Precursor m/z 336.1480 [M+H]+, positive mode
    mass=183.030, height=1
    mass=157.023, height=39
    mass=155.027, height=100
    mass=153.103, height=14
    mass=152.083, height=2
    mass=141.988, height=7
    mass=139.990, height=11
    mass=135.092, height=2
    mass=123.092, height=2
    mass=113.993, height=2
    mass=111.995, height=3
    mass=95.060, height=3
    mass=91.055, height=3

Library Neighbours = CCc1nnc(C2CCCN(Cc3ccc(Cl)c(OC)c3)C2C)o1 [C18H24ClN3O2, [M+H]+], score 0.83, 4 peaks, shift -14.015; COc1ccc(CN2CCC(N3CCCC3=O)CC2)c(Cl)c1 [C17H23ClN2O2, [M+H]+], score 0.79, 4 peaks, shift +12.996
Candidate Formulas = C17H22ClN3O2 (+2.0 ppm), C15H27ClNO3P (-2.9 ppm), C18H17N5O2 (+7.5 ppm); 47 CHNOPSFCl formulas within 10 ppm
Formula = C17H22ClN3O2
Diagnostic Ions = 91.055 = benzyl/tropylium
Smiles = COc1ccc(CNCC2CCOC2c2cnn(C)c2)c(Cl)c1
Instrument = Bruker timsTOF Pro 2
Collision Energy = 40 eV
Ccs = 178.1
